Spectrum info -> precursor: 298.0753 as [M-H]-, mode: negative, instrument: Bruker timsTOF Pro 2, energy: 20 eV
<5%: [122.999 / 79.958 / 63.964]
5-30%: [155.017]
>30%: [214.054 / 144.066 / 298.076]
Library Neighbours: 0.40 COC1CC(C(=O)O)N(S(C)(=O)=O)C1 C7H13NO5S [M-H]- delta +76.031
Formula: C13H17NO5S
Fragments: 214.054 C9H12NO3S-; 155.017 C7H7O2S-; 144.066 C6H10NO3-; 122.999 C2H5NO3S-
Groups: carboxylic acid, sulfonamide, benzene ring, morpholine
Smiles: O=C(O)CC1CN(S(=O)(=O)Cc2ccccc2)CCO1
